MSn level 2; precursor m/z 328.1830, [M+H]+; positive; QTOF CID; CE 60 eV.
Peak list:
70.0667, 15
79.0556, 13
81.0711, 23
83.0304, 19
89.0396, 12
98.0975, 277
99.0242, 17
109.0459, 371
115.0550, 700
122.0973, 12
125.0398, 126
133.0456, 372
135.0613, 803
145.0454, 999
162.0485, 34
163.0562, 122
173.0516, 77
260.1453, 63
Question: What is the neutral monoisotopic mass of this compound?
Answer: 327.1747
Question: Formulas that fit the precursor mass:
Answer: C19H22FN3O (+3.2 ppm), C9H20F3N9O (+4.4 ppm), C14H31ClNO3P (+8.3 ppm); 29 CHNOPSFCl formulas within 10 ppm
Question: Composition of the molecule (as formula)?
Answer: C19H22FN3O
Question: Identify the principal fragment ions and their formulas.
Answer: 145.0454 C10H6F+, 135.0613 C9H8F+, 133.0456 C9H6F+
Question: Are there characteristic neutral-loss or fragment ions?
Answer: 109.0459 = fluorobenzyl
Question: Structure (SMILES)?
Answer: c1ccnn1CC1CCCCN1C(=O)C1CC1c1ccc(F)cc1
Question: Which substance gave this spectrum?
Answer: 1-[2-(4-fluorophenyl)cyclopropanecarbonyl]-2-[(1H-pyrazol-1-yl)methyl]piperidine
